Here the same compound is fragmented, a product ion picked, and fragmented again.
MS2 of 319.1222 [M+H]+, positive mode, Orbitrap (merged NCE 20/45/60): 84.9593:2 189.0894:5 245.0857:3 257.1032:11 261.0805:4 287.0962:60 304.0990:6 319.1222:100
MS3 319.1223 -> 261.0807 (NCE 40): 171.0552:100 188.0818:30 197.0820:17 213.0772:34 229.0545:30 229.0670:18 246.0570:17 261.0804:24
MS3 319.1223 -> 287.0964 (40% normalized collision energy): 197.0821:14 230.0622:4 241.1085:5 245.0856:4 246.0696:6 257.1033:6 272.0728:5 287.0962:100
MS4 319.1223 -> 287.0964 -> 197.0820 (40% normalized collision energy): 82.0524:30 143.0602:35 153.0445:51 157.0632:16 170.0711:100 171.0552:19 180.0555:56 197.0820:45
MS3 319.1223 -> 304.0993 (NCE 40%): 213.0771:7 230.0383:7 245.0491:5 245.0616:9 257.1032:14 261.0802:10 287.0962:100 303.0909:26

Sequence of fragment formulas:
C15H19N4O2S+ -(C3H6O)-> C12H13N4OS+
C15H19N4O2S+ -(CH4O)-> C14H15N4OS+ -(C3H6OS)-> C11H9N4+
C15H19N4O2S+ -(CH3)-> C14H16N4O2S+
{"formula": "C15H18N4O2S", "smiles": "N(c1cc(NC(C)=O)ccc1OC)c1nc(SC)ncc1C"}
